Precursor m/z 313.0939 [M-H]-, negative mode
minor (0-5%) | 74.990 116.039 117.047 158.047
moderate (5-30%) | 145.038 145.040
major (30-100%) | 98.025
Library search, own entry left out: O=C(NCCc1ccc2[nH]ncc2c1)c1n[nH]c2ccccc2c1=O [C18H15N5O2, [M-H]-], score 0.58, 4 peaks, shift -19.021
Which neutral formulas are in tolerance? C15H14N4O4 (-1.0 ppm), C8H11F5N8 (-4.8 ppm), C11H10N10O2 (+7.5 ppm), C13H11FN8O (-8.9 ppm); 52 CHNOPSFCl formulas within 10 ppm
Formula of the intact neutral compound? C15H14N4O4
Fragmentation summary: 145.040 C8H5N2O-; 117.047 C7H5N2-; 98.025 C4H4NO2-
Which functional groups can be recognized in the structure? amide; imide; benzene ring; pyrimidine
2D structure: O=C(NCCN1C(=O)CCC1=O)c1nc2ccccc2c(=O)[nH]1
What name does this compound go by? N-[2-(2,5-dioxopyrrolidin-1-yl)ethyl]-4-oxo-3,4-dihydroquinazoline-2-carboxamide
MS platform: Bruker timsTOF Pro 2
CE: 60 eV
CCS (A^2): 168.3
